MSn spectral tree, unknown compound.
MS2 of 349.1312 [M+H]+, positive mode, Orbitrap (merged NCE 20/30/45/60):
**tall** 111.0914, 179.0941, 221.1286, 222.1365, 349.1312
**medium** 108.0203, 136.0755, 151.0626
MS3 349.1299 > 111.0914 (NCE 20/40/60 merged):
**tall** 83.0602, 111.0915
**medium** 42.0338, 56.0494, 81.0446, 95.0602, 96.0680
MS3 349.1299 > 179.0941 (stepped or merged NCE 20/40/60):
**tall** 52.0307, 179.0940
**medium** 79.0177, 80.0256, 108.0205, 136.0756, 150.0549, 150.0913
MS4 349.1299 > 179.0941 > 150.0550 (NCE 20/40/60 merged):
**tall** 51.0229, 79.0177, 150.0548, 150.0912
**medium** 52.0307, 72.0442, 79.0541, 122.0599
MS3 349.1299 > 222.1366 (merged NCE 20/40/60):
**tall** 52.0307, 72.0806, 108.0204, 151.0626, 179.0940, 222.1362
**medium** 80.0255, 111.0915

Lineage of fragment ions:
C18H22ClN2O3+ -(C12H11ClO3)-> C6H11N2+
C18H22ClN2O3+ -(C6H4ClO)-> C12H18N2O2+
formula	C18H21ClN2O3
smiles	O=C(c1ccc(COc2cccc(Cl)c2)o1)N1CCN(CC)CC1
